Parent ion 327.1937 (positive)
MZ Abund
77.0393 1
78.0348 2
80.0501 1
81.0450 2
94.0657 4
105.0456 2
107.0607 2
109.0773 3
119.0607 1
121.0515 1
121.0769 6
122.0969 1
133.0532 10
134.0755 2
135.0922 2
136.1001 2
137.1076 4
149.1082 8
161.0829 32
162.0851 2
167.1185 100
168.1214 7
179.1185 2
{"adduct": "[M+H]+", "formula": "C17H22N6O", "precursor_ion": "C17H23N6O+", "smiles": "CCn1cc(C2OCCC2CNc2[nH]nc(C3CC3)c2C#N)cn1", "instrument": "Bruker timsTOF Pro 2", "collision_energy": "20/40/60 eV combined", "ccs": "181.1"}
